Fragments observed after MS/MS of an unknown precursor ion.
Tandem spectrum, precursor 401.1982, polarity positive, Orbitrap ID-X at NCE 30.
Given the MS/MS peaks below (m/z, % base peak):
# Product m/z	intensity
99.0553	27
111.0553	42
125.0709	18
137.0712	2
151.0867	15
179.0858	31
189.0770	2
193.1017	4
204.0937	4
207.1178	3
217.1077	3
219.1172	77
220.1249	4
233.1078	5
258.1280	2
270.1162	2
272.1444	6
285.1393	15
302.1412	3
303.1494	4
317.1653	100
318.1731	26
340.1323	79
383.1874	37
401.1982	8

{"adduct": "[M+H]+", "formula": "C24H24N4O2", "smiles": "Cc1[nH]nc2c1C(c1cc(CO)cc(-c3ccccc3)c1)(C(C)C)C(C#N)=C(N)O2", "name": "SHIN1"}
